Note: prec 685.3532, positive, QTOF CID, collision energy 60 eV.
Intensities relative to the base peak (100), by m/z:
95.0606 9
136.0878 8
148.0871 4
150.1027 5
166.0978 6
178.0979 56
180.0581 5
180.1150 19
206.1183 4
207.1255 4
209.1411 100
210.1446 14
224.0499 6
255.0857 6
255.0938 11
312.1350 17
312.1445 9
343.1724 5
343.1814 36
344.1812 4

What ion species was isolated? [2M+H]+
Mass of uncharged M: 342.1726
Composition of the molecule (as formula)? C15H26N4O3S
Substructure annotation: amide; sulfonamide; pyrrolidine; pyrazole
SMILES: CNC(=O)C1CN(S(=O)(=O)CC(C)(C)C)CC1c1cnn(C)c1
